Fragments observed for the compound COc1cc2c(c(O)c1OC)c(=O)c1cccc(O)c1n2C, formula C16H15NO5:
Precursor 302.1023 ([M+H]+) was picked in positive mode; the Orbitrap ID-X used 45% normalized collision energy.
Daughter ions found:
MINOR [<5%] at m/z 226.0503 [C13H8NO3+]; 239.0580 [C14H9NO3+]; 240.0658 [C14H10NO3+]; 270.0401; 286.0715 [C15H12NO5+]; 302.1030 [C16H16NO5+].
INTERMEDIATE [5-30%] at m/z 241.0736 [C14H11NO3+]; 244.0607 [C13H10NO4+]; 258.0763 [C14H12NO4+]; 268.0609 [C15H10NO4+]; 287.0795 [C15H13NO5+].
DOMINANT [>30%] at m/z 269.0685 [C15H11NO4+]; 272.0556 [C14H10NO5+].
